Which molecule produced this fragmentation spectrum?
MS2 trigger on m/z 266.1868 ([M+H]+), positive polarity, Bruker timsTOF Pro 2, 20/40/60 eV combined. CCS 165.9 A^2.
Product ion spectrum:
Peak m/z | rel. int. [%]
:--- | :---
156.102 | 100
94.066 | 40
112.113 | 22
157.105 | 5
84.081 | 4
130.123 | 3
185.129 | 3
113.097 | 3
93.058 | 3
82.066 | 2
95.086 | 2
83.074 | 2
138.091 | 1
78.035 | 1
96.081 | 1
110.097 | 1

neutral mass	265.1790
precursor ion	C14H24N3O2+
fragments	156.102 C8H14NO2+; 112.113 C7H14N+; 94.066 C6H8N+; 84.081 C5H10N+
formula	C14H23N3O2
groups	alcohol, urea, pyrrolidine
smiles	CCC1(CO)CCCN1C(=O)NCc1cccn1C
